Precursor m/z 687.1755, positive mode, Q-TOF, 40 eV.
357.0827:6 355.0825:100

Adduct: [2M+Na]+
Formula: C17H17ClN2O3
